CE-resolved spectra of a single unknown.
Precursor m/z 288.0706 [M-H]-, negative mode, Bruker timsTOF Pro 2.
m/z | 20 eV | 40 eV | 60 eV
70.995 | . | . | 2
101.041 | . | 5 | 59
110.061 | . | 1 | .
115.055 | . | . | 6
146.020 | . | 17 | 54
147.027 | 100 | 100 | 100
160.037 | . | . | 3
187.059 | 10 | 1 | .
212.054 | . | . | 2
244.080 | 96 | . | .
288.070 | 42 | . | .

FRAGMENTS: 244.080 C14H14NOS-, 147.027 C9H7S-, 146.020 C9H6S-
FORMULA: C15H15NO3S
SMILES: Cc1c(C(=O)N2CCCC2C(=O)O)sc2ccccc12
